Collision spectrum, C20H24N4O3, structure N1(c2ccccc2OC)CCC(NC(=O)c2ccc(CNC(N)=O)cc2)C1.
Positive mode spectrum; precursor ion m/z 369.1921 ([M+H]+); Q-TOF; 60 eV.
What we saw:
strong (>30%): 89.039 132.045 160.040
medium (5-30%): 77.039 79.055 104.050 106.065 120.045 121.052 136.076 146.061 160.077 161.083 176.108 177.066
weak (<5%): 105.034 116.050 130.065 159.068 174.091
Ion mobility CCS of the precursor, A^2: 197.1
